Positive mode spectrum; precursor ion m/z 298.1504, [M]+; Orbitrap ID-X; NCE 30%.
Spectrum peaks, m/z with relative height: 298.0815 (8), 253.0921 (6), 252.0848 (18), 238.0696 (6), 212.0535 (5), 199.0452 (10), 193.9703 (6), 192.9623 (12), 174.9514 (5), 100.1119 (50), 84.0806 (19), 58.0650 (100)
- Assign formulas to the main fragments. 100.1119 C6H14N+; 84.0806 C5H10N+; 58.0650 C3H8N+
- m/z 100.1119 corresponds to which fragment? C6H14N+
- Assigned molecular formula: C18H22N2S
- Identify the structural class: Organoheterocyclic compounds > Benzothiazines > Phenothiazines
- Resolved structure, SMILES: CC(CN(C)C)CN1c2ccccc2Sc2ccccc21
- Best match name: trimeprazine
